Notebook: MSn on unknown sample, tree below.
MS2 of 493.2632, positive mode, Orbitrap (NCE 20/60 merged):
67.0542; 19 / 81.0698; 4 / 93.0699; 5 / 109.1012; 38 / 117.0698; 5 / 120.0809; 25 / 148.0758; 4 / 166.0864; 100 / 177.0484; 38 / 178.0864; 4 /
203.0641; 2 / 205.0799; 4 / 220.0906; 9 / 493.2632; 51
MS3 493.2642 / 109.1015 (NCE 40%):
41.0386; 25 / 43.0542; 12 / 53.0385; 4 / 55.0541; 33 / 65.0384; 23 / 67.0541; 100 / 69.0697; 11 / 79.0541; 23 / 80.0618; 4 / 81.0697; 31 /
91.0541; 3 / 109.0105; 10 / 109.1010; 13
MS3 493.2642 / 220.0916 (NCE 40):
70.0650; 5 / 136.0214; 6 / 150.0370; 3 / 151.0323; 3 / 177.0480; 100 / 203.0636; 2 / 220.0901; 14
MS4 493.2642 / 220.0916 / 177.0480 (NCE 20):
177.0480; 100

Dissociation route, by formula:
C28H37N4O2S+, minus C20H24N4O2S gives C8H13+
Ion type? [M+H]+. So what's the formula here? C28H36N4O2S. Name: Lurasidone. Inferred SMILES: O=C1C2C3CCC(C3)C2C(=O)N1CC1CCCCC1CN1CCN(c2nsc3ccccc23)CC1.
